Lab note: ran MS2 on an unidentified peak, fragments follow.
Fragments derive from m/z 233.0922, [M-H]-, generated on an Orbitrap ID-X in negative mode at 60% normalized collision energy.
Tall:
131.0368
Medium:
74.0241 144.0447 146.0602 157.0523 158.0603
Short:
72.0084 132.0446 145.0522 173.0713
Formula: C12H14N2O3
Groups: carboxylic acid, methoxy, primary amine, benzene ring, indole
Smiles: c12cc(OC)ccc1[nH]cc2CC(N)C(=O)O
Name: 5-Methoxy-dl-tryptophan
